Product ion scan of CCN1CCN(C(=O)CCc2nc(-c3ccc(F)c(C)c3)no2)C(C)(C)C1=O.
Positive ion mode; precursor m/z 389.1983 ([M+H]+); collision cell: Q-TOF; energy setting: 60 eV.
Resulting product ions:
140.1079/100
151.0674/36
153.1030/32
126.0921/31
109.0455/26
162.0726/25
125.0717/22
112.0765/13
CCS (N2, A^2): 198.5
